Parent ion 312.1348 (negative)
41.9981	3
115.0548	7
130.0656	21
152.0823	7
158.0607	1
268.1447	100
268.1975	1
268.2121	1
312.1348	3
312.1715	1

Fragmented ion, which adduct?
[M-H]-
Calc. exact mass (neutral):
313.1426
Molecular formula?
C17H19N3O3
Product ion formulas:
268.1447 C16H18N3O-; 152.0823 C7H10N3O-; 130.0656 C9H8N-
Parent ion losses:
CO2 (carbon dioxide) to 268.1447
Give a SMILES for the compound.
CCn1ccc(CC(=O)NC2CC(C(=O)O)c3ccccc32)n1
Instrument:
Orbitrap ID-X
Energy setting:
20% (normalized)
